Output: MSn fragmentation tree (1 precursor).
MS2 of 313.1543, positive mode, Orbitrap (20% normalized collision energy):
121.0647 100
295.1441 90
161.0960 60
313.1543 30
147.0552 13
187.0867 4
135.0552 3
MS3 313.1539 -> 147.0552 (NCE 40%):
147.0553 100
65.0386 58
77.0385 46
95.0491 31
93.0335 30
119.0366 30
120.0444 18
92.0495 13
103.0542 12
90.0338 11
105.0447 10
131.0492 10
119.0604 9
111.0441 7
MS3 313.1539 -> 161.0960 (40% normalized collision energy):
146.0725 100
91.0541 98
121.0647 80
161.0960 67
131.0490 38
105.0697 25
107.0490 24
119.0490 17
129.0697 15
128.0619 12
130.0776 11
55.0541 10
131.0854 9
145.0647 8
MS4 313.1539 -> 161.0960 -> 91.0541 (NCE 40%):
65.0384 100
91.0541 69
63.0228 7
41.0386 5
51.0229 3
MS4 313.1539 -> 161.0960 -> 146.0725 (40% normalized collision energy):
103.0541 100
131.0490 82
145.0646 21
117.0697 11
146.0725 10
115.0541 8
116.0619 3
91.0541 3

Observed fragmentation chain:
C18H21N2O3+ -(C10H14O2)-> C8H7N2O+
C18H21N2O3+ -(C7H8N2O2)-> C11H13O+ -(C4H6O)-> C7H7+
C18H21N2O3+ -(C7H8N2O2)-> C11H13O+ -(CH3)-> C10H10O+
Name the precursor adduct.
[M+H]+
Assigned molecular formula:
C18H20N2O3
Tentative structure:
o1c(NCC(C)(O)Cc2ccc(OC)cc2)nc2ccccc12
